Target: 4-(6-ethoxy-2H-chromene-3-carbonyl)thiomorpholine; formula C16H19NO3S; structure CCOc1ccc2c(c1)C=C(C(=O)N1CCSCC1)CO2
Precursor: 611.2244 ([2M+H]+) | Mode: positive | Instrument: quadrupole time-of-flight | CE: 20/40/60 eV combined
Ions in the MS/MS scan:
147.0449:6[C9H7O2+] 175.0757:9[C11H11O2+] 203.0714:100[C12H11O3+] 204.0674:2 306.1161:52[C16H20NO3S+]
